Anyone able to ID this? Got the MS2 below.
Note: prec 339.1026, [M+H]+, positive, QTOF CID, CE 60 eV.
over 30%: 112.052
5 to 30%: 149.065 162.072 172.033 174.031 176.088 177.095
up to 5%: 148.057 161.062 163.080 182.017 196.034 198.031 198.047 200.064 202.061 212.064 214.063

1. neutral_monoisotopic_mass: 338.0946
2. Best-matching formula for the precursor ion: C15H17ClFN4O2+
3. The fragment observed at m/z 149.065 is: C9H8FN+
4. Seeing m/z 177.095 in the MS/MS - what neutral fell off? C4H5ClN3O2
5. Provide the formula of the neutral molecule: C15H16ClFN4O2
6. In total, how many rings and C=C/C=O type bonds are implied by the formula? 9
7. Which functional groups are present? amide; benzene ring; aryl fluoride; aryl chloride
8. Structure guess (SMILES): Cc1c(F)cc(Cl)c2c1CCCN2C(=O)Cn1ncn(C)c1=O
